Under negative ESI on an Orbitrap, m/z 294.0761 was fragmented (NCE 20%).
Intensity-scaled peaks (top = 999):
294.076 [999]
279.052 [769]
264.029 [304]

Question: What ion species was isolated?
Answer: [M-H]-
Question: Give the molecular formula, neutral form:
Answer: C17H13NO4
Question: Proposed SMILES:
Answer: COc1c(OC)c(O)c2c3c(cc4ccccc42)NC(=O)c13
Question: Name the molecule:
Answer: Piperolactam D
